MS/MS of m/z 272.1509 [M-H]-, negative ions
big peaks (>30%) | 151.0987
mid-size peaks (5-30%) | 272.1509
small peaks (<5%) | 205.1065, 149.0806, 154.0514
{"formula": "C14H19N5O", "fragments": "151.0987 C7H11N4-; 149.0806 C7H9N4-", "groups": "tertiary amine, piperidine", "smiles": "c1nc(C2CCCCN2Cc2cnoc2C2CC2)n[nH]1", "name": "1-[(5-cyclopropyl-1,2-oxazol-4-yl)methyl]-2-(1H-1,2,4-triazol-3-yl)piperidine", "instrument": "Bruker timsTOF Pro 2", "collision_energy": "20 eV", "ccs": "236.8"}
